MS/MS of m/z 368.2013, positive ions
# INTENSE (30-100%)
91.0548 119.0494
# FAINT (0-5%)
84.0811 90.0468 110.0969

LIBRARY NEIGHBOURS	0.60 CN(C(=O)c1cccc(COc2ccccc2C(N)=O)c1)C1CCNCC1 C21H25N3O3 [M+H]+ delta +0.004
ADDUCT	[M+H]+
FORMULA	C18H29N3O3S
DIAGNOSTIC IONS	91.0548 = benzyl/tropylium
SMILES	CN(C)C(=O)c1cccc(CN2CCCCC2CCNS(C)(=O)=O)c1
INSTRUMENT	Bruker timsTOF Pro 2
COLLISION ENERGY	60 eV
CCS	180.3
